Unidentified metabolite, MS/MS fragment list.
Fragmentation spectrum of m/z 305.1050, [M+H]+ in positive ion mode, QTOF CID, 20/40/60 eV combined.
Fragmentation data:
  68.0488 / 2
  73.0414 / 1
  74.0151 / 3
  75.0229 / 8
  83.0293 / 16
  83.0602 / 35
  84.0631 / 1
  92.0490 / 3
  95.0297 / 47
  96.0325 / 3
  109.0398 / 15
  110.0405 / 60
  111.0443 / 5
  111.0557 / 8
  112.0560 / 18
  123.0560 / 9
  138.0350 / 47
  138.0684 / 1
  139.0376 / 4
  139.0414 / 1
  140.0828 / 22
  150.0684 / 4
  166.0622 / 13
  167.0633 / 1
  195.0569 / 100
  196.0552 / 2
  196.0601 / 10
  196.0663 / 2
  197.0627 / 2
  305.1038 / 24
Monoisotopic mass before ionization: 304.0972. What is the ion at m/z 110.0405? C6H5FN+. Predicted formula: C14H13FN4O3. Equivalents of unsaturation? 10. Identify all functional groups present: amide; benzene ring; aryl fluoride. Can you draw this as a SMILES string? O=C(NCc1nc(C2CC2)no1)C(=O)Nc1cccc(F)c1.
